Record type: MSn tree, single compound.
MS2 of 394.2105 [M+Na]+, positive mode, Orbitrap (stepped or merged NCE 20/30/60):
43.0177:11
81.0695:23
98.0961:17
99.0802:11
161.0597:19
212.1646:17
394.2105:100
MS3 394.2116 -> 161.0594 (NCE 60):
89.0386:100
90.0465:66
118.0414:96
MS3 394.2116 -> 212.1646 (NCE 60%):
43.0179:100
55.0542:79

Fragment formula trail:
C21H29N3NaO3+ -(C9H7N2NaO)-> C12H22NO2+
Question: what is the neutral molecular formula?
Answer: C21H29N3O3
Question: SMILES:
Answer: Cc1ccc(-c2nnc(CN3CCC(OCC4CCCCO4)CC3)o2)cc1
